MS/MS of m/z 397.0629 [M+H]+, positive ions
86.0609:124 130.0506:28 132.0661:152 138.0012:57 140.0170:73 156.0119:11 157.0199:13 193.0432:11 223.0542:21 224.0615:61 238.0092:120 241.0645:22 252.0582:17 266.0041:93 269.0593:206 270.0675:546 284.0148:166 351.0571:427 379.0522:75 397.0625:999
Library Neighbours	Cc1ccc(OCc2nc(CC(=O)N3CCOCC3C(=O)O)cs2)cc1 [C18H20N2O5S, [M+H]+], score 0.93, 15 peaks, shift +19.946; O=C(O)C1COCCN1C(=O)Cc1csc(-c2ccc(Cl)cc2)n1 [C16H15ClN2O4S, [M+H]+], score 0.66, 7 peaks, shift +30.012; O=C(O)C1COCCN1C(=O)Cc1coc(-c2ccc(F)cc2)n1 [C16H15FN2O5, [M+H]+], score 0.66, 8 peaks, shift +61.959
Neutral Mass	396.0547
Formula	C17H17ClN2O5S
Groups	carboxylic acid; amide; benzene ring; morpholine; thiazole; aryl chloride
Smiles	N1(C(=O)Cc2csc(COc3ccc(Cl)cc3)n2)CCOCC1C(=O)O
Name	4-(2-{2-[(4-chlorophenoxy)methyl]-1,3-thiazol-4-yl}acetyl)morpholine-3-carboxylic acid
Instrument	Bruker timsTOF Pro 2
Collision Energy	20 eV
Ccs	190.8
